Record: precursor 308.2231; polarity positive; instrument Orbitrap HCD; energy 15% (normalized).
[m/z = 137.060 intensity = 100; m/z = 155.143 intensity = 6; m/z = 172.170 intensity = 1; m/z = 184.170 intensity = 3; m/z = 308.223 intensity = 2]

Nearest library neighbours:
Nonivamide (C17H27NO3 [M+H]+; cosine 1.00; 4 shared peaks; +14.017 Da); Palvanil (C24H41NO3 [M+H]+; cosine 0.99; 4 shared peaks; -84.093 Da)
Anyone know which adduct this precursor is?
[M+H]+
Candidate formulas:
C18H29NO3 (+3.5 ppm), C16H31F2NS (+4.2 ppm), C16H26FN5 (-4.6 ppm); 5 CHNOPSFCl formulas within 5 ppm
From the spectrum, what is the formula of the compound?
C18H29NO3
Note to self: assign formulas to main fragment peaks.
155.143 C10H19O+, 137.060 C8H9O2+
Is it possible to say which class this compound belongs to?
Phenols
Notes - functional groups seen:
amide, phenol, methoxy, benzene ring, long alkyl chain
Q: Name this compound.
n-vanillyldecanamide
SMILES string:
CCCCCCCCCC(=O)NCc1ccc(O)c(OC)c1
Known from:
Capsicum annuum
